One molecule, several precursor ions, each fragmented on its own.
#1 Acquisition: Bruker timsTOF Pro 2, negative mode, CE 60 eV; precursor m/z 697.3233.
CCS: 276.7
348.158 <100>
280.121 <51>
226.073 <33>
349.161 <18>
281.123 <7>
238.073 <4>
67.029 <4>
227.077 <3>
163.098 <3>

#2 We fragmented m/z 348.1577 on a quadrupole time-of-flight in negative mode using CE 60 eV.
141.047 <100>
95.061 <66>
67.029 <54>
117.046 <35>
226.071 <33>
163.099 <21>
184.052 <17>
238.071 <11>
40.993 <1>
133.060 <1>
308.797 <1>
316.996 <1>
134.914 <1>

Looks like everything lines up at 349.1653 from 697.3233 as [2M-H]-; 349.1650 from 348.1577 as [M-H]- neutral.
1. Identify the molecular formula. C18H19N7O
2. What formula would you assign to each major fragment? from the [M-H]- precursor, 238.071 C12H8N5O-, 226.071 C11H8N5O-, 95.061 C5H7N2-, 67.029 C3H3N2-
3. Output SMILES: n1c(NCC(C)Cn2ccnc2)[nH]c(=O)c2cnn(-c3ccccc3)c12
